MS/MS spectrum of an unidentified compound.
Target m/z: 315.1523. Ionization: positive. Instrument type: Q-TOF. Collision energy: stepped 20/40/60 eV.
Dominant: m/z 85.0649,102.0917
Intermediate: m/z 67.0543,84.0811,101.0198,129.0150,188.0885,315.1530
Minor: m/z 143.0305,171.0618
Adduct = [M+H]+
Neutral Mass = 314.1442
Precursor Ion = C15H21F2N2O3+
Fragments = 188.0885 C9H12F2NO+; 129.0150 C6H3F2O+; 102.0917 C5H12NO+; 85.0649 C5H9O+; 67.0543 C5H7+
Formula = C15H20F2N2O3
Rdbe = 6
Groups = urea, benzene ring, aryl fluoride
Smiles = CC(COc1ccc(F)cc1F)NC(=O)NCC1CCCO1
